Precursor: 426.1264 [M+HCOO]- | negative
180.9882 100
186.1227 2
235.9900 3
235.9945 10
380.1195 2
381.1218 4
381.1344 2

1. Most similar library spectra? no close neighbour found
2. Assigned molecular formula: C18H24ClN3O2S
3. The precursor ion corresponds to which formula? C19H25ClN3O4S-
4. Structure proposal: Cc1c(CNC(=O)N2CCN(CC(C)O)CC2)sc2ccc(Cl)cc12
5. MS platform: Bruker timsTOF Pro 2
6. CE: 40 eV
7. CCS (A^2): 208.7
